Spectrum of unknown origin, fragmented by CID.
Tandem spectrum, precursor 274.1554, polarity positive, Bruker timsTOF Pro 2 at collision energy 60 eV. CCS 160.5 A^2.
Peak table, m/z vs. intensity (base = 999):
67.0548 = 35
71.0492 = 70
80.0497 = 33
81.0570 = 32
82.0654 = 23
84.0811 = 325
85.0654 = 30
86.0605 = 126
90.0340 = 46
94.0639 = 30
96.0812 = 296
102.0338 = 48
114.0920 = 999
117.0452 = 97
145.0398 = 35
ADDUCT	[M+H]+
PRECURSOR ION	C15H20N3O2+
FORMULA	C15H19N3O2
RDBE	8
SMILES	N#Cc1ccccc1NC(=O)CCN1CCCC(O)C1
